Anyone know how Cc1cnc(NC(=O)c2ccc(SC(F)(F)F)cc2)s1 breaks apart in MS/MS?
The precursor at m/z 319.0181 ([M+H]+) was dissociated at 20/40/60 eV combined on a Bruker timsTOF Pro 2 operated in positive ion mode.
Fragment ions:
+++ (30-100%)	204.9939; 319.0188
++ (5-30%)	95.0296; 108.0033; 127.0019; 135.9983; 176.9986; 301.0077
